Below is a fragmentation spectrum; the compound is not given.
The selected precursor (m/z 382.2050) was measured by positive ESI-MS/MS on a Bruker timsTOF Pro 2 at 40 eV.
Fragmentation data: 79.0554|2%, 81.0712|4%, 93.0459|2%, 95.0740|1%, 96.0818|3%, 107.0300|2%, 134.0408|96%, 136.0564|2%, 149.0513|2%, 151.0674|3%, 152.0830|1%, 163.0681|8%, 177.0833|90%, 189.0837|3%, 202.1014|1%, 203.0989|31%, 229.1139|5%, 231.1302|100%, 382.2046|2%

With [M+H]+ as the ion type, we get M = 382.2050 - 1.0073 = 381.1977.
Mass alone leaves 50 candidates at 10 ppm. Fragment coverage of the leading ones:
C19H29FN3O2P -1.1 ppm, 99%
C21H24FN5O +3.2 ppm, 98%
C18H28FN5OS -5.6 ppm, 99%
The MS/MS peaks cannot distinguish C21H24FN5O from C19H29FN3O2P. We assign C21H24FN5O (+3.2 ppm error, RDBE 12).
Key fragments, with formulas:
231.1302 C14H16FN2+, loss of C7H9N3O
203.0989 C12H12FN2+, loss of C9H13N3O
177.0833 C10H10FN2+, loss of C11H15N3O
163.0681 C9H8FN2+, loss of C12H17N3O
134.0408 C8H5FN+, loss of C13H20N4O
Which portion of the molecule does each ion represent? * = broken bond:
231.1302 *C1CCCN(Cc2ccc(F)cc2C#N)CC1
134.0408 *Cc1ccc(F)cc1C#N
The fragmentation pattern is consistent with CC(=O)N(Cc1cncnc1)C1CCCN(Cc2ccc(F)cc2C#N)CC1, formula C21H24FN5O.
